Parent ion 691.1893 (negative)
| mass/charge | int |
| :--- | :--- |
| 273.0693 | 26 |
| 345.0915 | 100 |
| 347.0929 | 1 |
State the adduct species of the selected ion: [2M-H]-
What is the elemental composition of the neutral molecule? C17H18N2O4S
Instrument: Bruker timsTOF Pro 2
Which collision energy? 40 eV
CCS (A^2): 260.2
